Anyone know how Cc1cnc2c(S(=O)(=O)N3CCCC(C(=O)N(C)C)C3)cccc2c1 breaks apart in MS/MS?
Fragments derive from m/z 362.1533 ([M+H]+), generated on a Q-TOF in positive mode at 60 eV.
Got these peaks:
>30%: 142.066 [C10H8N+]	115.055. 5-30%: 141.057	140.050 [C10H6N+]	84.081 [C5H10N+]. <5%: 206.028 [C10H8NO2S+]	174.038	162.038 [C9H8NS+]	130.066 [C9H8N+]	110.060 [C6H8NO+]	89.039	83.074 [C5H9N+]	82.066 [C5H8N+].
